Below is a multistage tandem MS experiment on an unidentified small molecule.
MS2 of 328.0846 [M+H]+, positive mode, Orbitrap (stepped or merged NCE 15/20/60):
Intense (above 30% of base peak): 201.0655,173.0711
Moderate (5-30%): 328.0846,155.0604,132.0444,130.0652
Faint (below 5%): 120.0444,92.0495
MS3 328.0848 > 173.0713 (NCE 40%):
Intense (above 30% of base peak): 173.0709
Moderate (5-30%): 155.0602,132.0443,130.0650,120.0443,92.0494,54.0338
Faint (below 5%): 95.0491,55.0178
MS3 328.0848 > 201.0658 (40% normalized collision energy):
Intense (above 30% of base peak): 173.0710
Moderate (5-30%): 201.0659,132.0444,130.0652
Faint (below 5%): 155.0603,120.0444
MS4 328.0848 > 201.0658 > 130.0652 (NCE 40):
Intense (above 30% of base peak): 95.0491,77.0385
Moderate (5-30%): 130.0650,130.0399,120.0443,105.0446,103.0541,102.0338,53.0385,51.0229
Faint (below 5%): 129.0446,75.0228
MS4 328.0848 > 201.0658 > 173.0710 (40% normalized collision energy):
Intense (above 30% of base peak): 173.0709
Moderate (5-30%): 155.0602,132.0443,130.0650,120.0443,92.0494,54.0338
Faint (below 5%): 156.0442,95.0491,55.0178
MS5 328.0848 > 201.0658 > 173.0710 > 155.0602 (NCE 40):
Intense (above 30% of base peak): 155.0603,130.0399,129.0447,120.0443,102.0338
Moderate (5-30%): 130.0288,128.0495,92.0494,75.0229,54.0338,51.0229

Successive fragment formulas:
C17H15ClN3O2+ -(C7H6ClNO)-> C10H9N2O+
C17H15ClN3O2+ -(C6H6ClN)-> C11H9N2O2+ -(C2HNO2)-> C9H8N+
C17H15ClN3O2+ -(C6H6ClN)-> C11H9N2O2+ -(CO)-> C10H9N2O+ -(H2O)-> C10H7N2+
Question: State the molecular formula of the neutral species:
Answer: C17H14ClN3O2
Question: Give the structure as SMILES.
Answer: O=C(CCc1nc(=O)c2ccccc2[nH]1)Nc1cccc(Cl)c1
Question: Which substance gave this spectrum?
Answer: N-(3-chlorophenyl)-3-(4-oxo-3,4-dihydroquinazolin-2-yl)propanamide
